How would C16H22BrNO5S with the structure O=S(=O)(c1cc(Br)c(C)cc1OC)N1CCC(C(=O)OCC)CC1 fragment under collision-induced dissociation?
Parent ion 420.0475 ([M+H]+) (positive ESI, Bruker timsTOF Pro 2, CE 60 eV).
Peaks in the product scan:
strong (>30%): 168.966 [C7H6Br+] 92.062 [C7H8+] 91.054 [C7H7+] 90.047 [C7H6+] 89.039 [C7H5+] 82.065 [C5H8N+]
medium (5-30%): 183.953 [C7H5BrO+] 120.057 [C8H8O+] 108.057 [C7H8O+] 77.038 [C6H5+]
